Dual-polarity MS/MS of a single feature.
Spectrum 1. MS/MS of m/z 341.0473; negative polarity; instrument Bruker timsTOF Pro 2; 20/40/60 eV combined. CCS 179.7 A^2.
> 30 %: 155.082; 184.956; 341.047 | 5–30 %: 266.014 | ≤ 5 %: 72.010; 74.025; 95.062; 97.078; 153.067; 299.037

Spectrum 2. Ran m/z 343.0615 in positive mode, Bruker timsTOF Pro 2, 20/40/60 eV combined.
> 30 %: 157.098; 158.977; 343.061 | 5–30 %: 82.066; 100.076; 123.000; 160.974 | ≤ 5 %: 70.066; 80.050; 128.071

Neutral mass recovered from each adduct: 342.0546 from 341.0473 as [M-H]-; 342.0542 from 343.0615 as [M+H]+.
Formula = C15H16Cl2N2O3
Fragments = from the [M+H]+ precursor, 158.977 C7H5Cl2+, 157.098 C7H13N2O2+, 123.000 C7H4Cl+, 100.076 C5H10NO+, 82.066 C5H8N+
Smiles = Clc1cc(CC(=O)N2CCC3OCC(=O)NC3C2)ccc1Cl
